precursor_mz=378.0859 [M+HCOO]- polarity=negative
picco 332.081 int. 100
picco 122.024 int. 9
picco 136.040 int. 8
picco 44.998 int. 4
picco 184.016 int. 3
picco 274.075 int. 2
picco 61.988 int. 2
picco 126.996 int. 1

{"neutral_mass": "333.0880", "formula": "C16H16ClN3O3", "fragments": "332.081 C16H15ClN3O3-, 184.016 C8H7ClNO2-", "neutral_losses": "CH2O2 (formic acid from the adduct) to 332.081", "rdbe": "10", "name": "N-{2-[2-(2-Chloro-phenoxy)-acetylamino]-ethyl}-nicotinamide", "smiles": "O=C(COc1ccccc1Cl)NCCNC(=O)c1cccnc1", "instrument": "Orbitrap ID-X", "collision_energy": "NCE 15%"}
